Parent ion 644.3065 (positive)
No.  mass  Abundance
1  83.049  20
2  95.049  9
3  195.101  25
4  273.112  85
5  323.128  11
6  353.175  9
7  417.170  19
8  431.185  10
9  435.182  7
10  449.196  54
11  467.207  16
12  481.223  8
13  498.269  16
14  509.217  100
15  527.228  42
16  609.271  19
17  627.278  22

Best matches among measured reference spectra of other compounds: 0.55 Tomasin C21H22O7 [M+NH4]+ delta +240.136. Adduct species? [M+NH4]+. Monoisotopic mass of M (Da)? 626.2727. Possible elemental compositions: C34H42O11 (-0.1 ppm), C28H41ClF2N8O2S (-0.5 ppm), C21H45Cl2FN8O8 (+0.8 ppm), C44H35FN2O (-1.1 ppm), C31H45F2N2O5PS (-4.5 ppm); 337 CHNOPSFCl formulas within 5 ppm. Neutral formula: C34H42O11. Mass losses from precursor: H3N (ammonia from the adduct) to 627.278. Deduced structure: CC=C(C)C(=O)OC1C2(O)CC3=C4CC(=O)OC(c5ccoc5)C4(C)CCC3C(C)(C2=O)C(C(OC(C)=O)C(=O)OC)C1(C)C. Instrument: Orbitrap ID-X. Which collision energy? NCE 15%.
